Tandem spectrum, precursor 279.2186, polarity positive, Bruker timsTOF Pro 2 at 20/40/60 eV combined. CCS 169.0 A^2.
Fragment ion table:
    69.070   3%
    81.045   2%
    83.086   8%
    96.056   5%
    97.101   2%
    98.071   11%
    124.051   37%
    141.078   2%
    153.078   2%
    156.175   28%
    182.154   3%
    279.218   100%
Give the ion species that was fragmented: [M+H]+
Molecular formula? C15H26N4O
Functional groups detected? urea, pyrazole
Chemical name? N-(1-methyl-1H-pyrazol-3-yl)-2-(2-methylpropyl)azepane-1-carboxamide
Any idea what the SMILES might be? CC(C)CC1CCCCCN1C(=O)Nc1ccn(C)n1
